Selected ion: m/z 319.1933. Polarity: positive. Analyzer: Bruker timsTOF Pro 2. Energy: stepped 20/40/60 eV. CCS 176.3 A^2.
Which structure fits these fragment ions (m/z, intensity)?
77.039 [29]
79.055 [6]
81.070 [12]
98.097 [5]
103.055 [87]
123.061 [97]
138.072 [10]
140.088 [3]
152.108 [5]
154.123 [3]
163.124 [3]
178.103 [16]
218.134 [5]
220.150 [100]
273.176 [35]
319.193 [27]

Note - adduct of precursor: [M+H]+. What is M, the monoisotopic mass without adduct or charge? 318.1856. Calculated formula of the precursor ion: C17H24FN4O+. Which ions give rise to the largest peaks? 220.150 C14H19FN+; 123.061 C8H8F+; 77.039 C6H5+. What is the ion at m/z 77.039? C6H5+. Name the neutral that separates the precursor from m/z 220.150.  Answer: C3H5N3O. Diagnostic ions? 77.039 = phenyl. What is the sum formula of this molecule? C17H23FN4O. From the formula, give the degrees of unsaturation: 8. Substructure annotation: alcohol; secondary amine; benzene ring; aryl fluoride. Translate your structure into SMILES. OCc1cn(C2CCCCC2NCCc2ccccc2F)nn1. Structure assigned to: {1-[(1R,2S)-2-{[2-(2-fluorophenyl)ethyl]amino}cyclohexyl]-1H-1,2,3-triazol-4-yl}methanol.
